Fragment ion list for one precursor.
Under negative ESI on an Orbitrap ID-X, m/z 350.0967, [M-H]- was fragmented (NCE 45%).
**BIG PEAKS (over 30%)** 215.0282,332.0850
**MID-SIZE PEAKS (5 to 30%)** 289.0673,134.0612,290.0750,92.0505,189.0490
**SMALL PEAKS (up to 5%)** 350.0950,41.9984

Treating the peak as [M-H]- leaves a neutral of 350.0967 + 1.0073 = 351.1040 Da.
Within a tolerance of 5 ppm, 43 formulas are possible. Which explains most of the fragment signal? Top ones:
C11H13N9O5 0.0 ppm, 100%
C19H17N3O2S -0.5 ppm, 100%
C13H16F3N3O5 -0.7 ppm, 100%
The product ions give C19H17N3O2S and C11H13N9O5 the same support; formula: C19H17N3O2S (-0.5 ppm, RDBE 13).
Consistent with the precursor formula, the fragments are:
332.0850 C19H14N3OS-, loss of water (H2O)
290.0750 C17H12N3S-, loss of C2H4O2
215.0282 C11H7N2OS-, loss of C8H9NO
189.0490 C10H9N2S-, loss of C9H7NO2
134.0612 C8H8NO-, loss of C11H8N2OS
92.0505 C6H6N-, loss of C13H10N2O2S
Assign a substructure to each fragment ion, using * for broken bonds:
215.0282 *C(=O)Nc1cc(-c2cccs2)ccc1N
189.0490 *Nc1cc(-c2cccs2)ccc1N
134.0612 *c1ccc(NC(C)=O)cc1
Final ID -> CC(=O)Nc1ccc(C(=O)Nc2cc(-c3cccs3)ccc2N)cc1 | C19H17N3O2S
Which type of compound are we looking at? Benzenoids > Benzene and substituted derivatives > Anilides
